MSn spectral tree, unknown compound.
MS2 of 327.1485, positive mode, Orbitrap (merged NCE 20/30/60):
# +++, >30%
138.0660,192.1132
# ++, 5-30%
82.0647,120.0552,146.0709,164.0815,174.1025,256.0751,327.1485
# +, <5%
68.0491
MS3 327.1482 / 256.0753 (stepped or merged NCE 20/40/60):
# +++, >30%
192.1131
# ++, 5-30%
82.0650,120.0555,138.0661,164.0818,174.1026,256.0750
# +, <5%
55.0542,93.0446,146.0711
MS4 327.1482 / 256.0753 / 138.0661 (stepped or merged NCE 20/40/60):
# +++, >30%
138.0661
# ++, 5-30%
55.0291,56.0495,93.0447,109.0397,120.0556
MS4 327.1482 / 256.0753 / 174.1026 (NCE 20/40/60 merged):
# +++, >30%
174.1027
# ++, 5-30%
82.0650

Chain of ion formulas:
C14H23N4O3S+, minus C4H9N gives C10H14N3O3S+, minus C4H6O2S gives C6H8N3O+
C14H23N4O3S+, minus C4H9N gives C10H14N3O3S+, minus H2O3S gives C10H12N3+
- In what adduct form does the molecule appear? [M+H]+
- Top-ranked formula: C14H22N4O3S
- What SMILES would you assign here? C1CC(S(=O)(=O)N2CCCC2)CCN1c1nccc(CO)n1
- Name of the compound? {2-[4-(pyrrolidine-1-sulfonyl)piperidin-1-yl]pyrimidin-4-yl}methanol
